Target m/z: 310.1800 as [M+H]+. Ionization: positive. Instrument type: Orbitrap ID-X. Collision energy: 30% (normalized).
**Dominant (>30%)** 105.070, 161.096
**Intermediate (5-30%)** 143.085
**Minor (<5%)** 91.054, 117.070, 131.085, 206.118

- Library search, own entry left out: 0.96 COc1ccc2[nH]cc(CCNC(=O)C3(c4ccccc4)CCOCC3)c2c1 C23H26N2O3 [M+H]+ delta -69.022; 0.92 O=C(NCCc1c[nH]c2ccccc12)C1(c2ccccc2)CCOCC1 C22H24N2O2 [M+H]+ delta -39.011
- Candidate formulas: C20H23NO2 (-0.5 ppm), C11H25FN5O2P (-0.9 ppm), C13H23N7S (-2.7 ppm), C15H26F3NS (-3.5 ppm); 12 CHNOPSFCl formulas within 5 ppm
- Best-fit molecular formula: C20H23NO2
- Peak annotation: 161.096 C11H13O+; 143.085 C11H11+; 105.070 C8H9+
- Any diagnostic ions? 91.054 = benzyl/tropylium
- Which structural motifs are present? amide, benzene ring
- Please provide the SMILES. c1ccccc1C1(C(=O)NC(C)c2ccccc2)CCOCC1
